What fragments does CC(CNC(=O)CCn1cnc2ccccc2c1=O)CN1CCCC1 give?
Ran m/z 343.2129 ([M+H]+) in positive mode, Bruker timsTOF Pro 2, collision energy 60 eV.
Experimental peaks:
72.0821 15
84.0456 49
84.0819 28
126.0922 74
126.1280 11
129.0451 4
130.0298 4
147.0562 100
